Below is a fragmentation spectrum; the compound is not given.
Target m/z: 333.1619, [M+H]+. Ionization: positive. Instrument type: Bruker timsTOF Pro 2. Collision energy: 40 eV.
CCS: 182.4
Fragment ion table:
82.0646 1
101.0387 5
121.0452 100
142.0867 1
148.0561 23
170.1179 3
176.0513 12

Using [M+H]+, the arithmetic 333.1619 - 1.0073 gives 332.1546 Da for M.
Formula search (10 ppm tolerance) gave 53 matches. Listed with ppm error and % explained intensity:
C18H21FN2O3 +3.0 ppm, 100%
C18H24N2O2S -3.7 ppm, 92%
C11H18F2N8O2 +7.7 ppm, 92%
C18H21FN2O3 accounts for the largest share of fragment intensity and is selected (+3.0 ppm, RDBE 9).
Explaining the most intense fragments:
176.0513 C10H7FNO+, loss of C8H15NO2
170.1179 C9H16NO2+, loss of C9H6FNO
148.0561 C9H7FN+, loss of C9H15NO3
Substructures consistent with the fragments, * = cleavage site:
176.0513 *Cc1coc(-c2ccc(F)cc2)n1
170.1179 *CN1CCC(C(=O)OCC)CC1
The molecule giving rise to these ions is CCOC(=O)C1CCN(Cc2coc(-c3ccc(F)cc3)n2)CC1 (C18H21FN2O3).
